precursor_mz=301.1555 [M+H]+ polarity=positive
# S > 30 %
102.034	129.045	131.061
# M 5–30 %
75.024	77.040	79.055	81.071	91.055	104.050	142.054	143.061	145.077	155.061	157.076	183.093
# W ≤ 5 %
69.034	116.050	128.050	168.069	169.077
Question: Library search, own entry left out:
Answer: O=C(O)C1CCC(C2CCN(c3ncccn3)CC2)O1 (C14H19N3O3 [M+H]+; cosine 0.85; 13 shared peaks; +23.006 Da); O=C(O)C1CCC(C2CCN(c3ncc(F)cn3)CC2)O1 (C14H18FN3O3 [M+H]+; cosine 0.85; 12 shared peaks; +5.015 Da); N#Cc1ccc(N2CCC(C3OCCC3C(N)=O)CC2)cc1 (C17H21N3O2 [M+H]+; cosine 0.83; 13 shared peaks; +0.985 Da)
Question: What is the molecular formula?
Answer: C17H20N2O3
Question: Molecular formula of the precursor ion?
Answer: C17H21N2O3+
Question: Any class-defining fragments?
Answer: 77.040 = phenyl
Question: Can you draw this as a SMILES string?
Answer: C1CN(c2ccc(C#N)cc2)CCC1C1CCC(C(=O)O)O1
Question: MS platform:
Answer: Bruker timsTOF Pro 2
Question: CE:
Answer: 60 eV
Question: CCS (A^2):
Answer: 170.2
